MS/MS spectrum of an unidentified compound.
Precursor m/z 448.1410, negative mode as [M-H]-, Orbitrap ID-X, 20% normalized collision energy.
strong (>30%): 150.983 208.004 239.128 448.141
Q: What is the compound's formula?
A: C21H22F3N5OS
Q: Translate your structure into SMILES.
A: O=C(c1ccc(C(F)(F)F)s1)N1CCC2(C1)Nc1cccnc1N=C2NC1CCCC1
